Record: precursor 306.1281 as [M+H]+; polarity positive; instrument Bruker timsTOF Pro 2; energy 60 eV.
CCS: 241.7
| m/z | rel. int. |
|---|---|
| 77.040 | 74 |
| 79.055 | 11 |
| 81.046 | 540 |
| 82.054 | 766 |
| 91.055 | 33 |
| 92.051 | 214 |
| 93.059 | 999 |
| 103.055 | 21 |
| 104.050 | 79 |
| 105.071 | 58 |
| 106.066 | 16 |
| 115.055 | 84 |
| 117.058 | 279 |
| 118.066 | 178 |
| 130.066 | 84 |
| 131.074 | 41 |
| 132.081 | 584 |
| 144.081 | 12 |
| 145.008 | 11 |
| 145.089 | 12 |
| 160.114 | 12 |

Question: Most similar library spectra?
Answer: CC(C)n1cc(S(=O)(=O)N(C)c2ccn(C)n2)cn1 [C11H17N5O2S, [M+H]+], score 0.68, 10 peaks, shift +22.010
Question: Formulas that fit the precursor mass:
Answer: C10H22F2NO5P (+1.5 ppm), C20H16FNO (-2.5 ppm), C14H24ClNO2S (-2.6 ppm), C15H19N3O2S (+3.4 ppm), C8H19F3N5O2P (-6.6 ppm); 42 CHNOPSFCl formulas within 10 ppm
Question: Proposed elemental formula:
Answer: C15H19N3O2S
Question: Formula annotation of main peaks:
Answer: 132.081 C9H10N+, 117.058 C8H7N+, 93.059 C6H7N+, 82.054 C4H6N2+, 81.046 C4H5N2+
Question: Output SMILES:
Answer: Cn1cc(S(=O)(=O)N(c2ccccc2)C2CCCC2)cn1
Question: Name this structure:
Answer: N-cyclopentyl-1-methyl-N-phenyl-1H-pyrazole-4-sulfonamide
